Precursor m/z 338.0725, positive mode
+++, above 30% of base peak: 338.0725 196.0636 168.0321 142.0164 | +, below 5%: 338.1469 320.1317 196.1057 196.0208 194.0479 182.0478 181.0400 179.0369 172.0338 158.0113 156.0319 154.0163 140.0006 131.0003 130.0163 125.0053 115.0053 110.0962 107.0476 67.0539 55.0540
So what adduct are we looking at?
[M+H]+
Formulas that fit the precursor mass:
C15H16ClN3O2S (+0.1 ppm), C10H13F2N5O4S (-1.2 ppm), C10H19ClF2NO5P (-1.5 ppm), C8H7F4N9O2 (-2.0 ppm), C18H9F2N3O2 (-3.1 ppm); 48 CHNOPSFCl formulas within 5 ppm
Elemental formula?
C15H16ClN3O2S
Ion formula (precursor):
C15H17ClN3O2S+
Formula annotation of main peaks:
196.0636 C9H11ClN3+; 168.0321 C7H7ClN3+; 142.0164 C5H5ClN3+; 55.0540 C4H7+
What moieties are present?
sulfone; benzene ring; piperidine; pyrimidine; aryl chloride
So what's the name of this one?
2-[4-(Benzenesulfonyl)piperidin-1-yl]-5-chloropyrimidine
Structural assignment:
C1CC(S(=O)(=O)c2ccccc2)CCN1c1ncc(Cl)cn1
Instrument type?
Orbitrap ID-X
Which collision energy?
merged NCE 20/30/60
